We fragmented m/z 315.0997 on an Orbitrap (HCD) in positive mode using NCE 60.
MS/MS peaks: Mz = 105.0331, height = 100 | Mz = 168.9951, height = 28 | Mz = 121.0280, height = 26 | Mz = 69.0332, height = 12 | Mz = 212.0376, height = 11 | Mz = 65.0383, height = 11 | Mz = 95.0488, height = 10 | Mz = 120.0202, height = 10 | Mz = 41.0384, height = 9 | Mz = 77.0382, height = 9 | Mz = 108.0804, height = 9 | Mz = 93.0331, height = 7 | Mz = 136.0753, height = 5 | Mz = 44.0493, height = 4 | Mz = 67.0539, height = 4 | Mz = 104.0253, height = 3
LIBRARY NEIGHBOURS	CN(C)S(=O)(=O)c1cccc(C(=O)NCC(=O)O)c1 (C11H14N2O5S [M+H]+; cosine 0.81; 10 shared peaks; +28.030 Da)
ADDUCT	[M+H]+
CANDIDATE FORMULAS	C17H10N6O (+2.6 ppm), C11H20F2N2O2S2 (-3.2 ppm), C13H18N2O5S (-3.9 ppm); 32 CHNOPSFCl formulas within 5 ppm
FORMULA	C13H18N2O5S
FRAGMENTS	212.0376 C9H10NO3S+; 168.9951 C7H5O3S+; 136.0753 C8H10NO+; 108.0804 C7H10N+; 105.0331 C7H5O+; 77.0382 C6H5+; 69.0332 C4H5O+; 41.0384 C3H5+
DIAGNOSTIC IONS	105.0331 = benzoyl; 77.0382 = phenyl
SMILES	CC(CNC(=O)c1cccc(S(=O)(=O)N(C)C)c1)C(=O)O
